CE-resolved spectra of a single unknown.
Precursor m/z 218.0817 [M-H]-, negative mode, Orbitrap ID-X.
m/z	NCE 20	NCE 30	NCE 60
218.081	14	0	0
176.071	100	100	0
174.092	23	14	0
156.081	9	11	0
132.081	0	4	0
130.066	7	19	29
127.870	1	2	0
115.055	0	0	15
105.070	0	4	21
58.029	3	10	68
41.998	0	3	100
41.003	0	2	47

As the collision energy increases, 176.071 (C10H10NO2-) gives way to 41.998 (CNO-) as the dominant ion.
Main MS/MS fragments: 176.071 C10H10NO2-, 174.092 C11H12NO-, 156.081 C11H10N-, 130.066 C9H8N-, 115.055 C9H7-, 105.070 C8H9-, 58.029 C2H4NO-, 41.998 CNO-. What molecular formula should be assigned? C12H13NO3. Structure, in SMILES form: CC(=O)N1Cc2ccccc2CC1C(=O)O.
